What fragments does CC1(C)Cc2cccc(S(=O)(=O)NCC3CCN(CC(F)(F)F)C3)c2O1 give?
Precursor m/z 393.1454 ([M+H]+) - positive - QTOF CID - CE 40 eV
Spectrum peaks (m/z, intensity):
over 30%: m/z 211.043 [C10H11O3S+]	193.033	183.111 [C7H14F3N2+]	166.085	147.081	146.074	119.086
5 to 30%: m/z 393.147 [C17H24F3N2O3S+]	168.996 [C7H5O3S+]	164.070	163.077	152.069 [C6H9F3N+]	138.054 [C5H7F3N+]	135.081	132.058	91.055
CCS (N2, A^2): 186.4
